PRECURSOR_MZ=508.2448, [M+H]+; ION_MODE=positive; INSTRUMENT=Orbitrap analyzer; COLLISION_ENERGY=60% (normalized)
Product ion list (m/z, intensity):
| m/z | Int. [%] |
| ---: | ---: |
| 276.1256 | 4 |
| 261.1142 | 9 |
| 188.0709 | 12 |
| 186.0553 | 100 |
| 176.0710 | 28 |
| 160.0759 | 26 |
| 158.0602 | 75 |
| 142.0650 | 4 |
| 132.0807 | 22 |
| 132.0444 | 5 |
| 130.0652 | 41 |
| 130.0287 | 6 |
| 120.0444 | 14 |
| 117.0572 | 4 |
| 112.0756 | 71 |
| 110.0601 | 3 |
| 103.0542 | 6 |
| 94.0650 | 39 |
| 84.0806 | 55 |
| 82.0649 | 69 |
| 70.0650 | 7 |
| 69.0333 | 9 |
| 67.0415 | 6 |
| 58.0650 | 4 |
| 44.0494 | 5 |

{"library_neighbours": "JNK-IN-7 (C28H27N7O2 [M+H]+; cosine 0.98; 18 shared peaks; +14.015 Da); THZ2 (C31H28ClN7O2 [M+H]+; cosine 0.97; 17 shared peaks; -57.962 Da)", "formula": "C29H29N7O2", "fragments": "186.0553 C11H8NO2+; 158.0602 C10H8NO+; 112.0756 C6H10NO+", "rdbe": "19", "class": "Anilides", "smiles": "c1ccc(NC(=O)C=CCN(C)C)cc1C(=O)Nc1ccc(Nc2nccc(-c3cccnc3)n2)c(C)c1", "name": "JNK-IN-8"}
